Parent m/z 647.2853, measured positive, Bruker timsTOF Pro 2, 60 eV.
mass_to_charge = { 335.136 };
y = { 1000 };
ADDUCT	[2M+Na]+
FORMULA	C18H20N2O3
FRAGMENTS	335.136 C18H20N2NaO3+
